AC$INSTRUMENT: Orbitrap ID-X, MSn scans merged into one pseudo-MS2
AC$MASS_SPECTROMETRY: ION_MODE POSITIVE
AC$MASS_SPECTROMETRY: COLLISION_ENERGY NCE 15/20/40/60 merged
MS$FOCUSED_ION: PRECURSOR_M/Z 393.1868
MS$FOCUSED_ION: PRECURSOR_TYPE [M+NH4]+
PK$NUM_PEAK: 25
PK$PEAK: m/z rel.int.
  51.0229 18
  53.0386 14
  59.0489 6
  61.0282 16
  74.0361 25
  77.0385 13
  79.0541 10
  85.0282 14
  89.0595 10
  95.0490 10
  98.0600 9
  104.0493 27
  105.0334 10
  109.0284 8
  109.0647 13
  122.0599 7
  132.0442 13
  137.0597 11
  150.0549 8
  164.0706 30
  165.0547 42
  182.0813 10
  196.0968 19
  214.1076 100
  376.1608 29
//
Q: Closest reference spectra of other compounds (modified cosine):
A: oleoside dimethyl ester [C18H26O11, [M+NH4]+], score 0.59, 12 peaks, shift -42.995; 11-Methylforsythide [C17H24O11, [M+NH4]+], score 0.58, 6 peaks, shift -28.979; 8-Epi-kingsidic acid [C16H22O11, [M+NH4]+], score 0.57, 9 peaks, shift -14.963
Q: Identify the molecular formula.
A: C16H25NO9
Q: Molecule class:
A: Organic oxygen compounds > Organooxygen compounds
Q: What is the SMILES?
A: COC1CC(OC2OC(CO)C(O)C(O)C2O)C(=CC#N)C(O)C1OC
Q: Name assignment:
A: Simmondsin
Q: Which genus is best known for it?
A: Simmondsia
